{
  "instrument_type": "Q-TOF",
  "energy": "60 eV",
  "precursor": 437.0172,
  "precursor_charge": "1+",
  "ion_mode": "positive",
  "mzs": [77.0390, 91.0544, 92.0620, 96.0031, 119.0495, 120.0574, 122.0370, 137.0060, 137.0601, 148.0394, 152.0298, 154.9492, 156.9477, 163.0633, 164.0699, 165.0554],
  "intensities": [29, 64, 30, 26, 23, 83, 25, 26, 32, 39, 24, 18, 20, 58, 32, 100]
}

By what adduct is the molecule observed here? [M+H]+
Key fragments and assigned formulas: 137.0601 C8H9O2+; 120.0574 C8H8O+; 92.0620 C7H8+; 91.0544 C7H7+; 77.0390 C6H5+
How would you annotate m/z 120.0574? C8H8O+
Assign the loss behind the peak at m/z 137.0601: C10H9BrN2O2S
Which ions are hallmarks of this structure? 77.0390 = phenyl
Molecular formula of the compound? C18H17BrN2O4S
Putative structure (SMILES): C(COc1cccc(Br)c1)Sc1nnc(-c2ccc(OC)c(OC)c2)o1
